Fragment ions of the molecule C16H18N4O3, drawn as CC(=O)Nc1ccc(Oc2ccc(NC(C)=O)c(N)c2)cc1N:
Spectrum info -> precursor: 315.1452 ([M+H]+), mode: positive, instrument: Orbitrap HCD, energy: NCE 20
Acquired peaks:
{"moz": [273.135, 165.066, 255.124, 297.135, 315.146, 231.124, 109.076, 123.055, 279.125, 151.087],
 "intensity": [100, 34, 32, 15, 14, 9, 8, 6, 4, 4],
 "label": ["C14H17N4O2+", "C8H9N2O2+", "C14H15N4O+", "C16H17N4O2+", "C16H19N4O3+", "C12H15N4O+", "C6H9N2+", "C6H7N2O+", "", "C8H11N2O+"]}
